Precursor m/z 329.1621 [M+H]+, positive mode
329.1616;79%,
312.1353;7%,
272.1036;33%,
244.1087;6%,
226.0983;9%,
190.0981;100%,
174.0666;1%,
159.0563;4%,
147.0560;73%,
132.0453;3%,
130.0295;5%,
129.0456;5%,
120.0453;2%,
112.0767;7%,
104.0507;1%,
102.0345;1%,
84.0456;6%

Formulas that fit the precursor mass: C17H20N4O3 (+3.9 ppm), C12H18F2N8O (-7.1 ppm), C16H25ClF4 (-10.0 ppm); 43 CHNOPSFCl formulas within 10 ppm
Provide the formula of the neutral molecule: C17H20N4O3
Formula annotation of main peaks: 272.1036 C14H14N3O3+, 190.0981 C10H12N3O+, 147.0560 C8H7N2O+
Best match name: 1-ethyl-N-methyl-5-oxo-N-[(4-oxo-3,4-dihydroquinazolin-2-yl)methyl]pyrrolidine-3-carboxamide
Inferred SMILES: CCN1CC(C(=O)N(C)Cc2nc3ccccc3c(=O)[nH]2)CC1=O
Which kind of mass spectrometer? Bruker timsTOF Pro 2
Collision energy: stepped 20/40/60 eV
CCS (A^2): 172.0
